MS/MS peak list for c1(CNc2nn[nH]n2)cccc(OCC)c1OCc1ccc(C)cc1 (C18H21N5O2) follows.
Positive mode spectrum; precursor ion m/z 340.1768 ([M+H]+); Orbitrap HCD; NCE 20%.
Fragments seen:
BEGIN PEAKS
105.0698   1.00
151.0753   0.89
190.1088   0.48
340.1766   0.07
202.1089   0.06
255.1384   0.04
123.0440   0.03
END PEAKS
